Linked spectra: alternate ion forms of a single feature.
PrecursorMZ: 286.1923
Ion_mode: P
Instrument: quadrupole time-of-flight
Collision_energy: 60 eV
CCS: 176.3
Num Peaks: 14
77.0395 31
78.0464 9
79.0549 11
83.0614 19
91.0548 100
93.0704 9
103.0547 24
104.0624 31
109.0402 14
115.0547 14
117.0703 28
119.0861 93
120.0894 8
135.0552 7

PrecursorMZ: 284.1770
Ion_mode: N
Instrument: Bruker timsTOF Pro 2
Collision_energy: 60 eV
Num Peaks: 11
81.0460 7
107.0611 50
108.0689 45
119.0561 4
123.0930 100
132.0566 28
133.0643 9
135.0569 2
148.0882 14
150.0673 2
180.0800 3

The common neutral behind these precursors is 285.1850 from 286.1923 as [M+H]+; 285.1843 from 284.1770 as [M-H]-.
{"formula": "C17H23N3O", "fragments": "from the [M-H]- precursor, 148.0882 C8H10N3-; 132.0566 C7H6N3-; 123.0930 C7H11N2-; 108.0689 C6H8N2-; 107.0611 C6H7N2-", "smiles": "Cc1ccc(CNC(=O)c2c(C)n[nH]c2C(C)C)c(C)c1"}
